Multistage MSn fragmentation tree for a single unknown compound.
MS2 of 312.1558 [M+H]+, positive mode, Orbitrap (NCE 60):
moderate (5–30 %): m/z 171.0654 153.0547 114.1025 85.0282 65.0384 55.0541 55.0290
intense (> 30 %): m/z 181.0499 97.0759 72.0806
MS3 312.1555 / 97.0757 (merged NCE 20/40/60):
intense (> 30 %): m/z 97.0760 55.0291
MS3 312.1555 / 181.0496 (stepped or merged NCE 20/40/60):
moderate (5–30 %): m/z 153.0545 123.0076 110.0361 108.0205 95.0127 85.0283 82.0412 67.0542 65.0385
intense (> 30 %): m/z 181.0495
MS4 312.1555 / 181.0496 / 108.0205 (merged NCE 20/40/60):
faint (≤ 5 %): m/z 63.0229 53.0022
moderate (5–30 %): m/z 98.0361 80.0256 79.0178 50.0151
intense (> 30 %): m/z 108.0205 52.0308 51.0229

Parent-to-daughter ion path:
C14H22N3O5+, minus C9H13NO5 gives C5H9N2+
C14H22N3O5+, minus C5H13N3O gives C9H9O4+, minus C3H5O2 gives C6H4O2+
1. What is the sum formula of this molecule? C14H21N3O5
2. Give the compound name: Leonurine
3. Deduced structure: c1c(C(=O)OCCCCN=C(N)N)cc(OC)c(O)c1OC
4. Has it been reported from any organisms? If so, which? Leonurus sibiricus
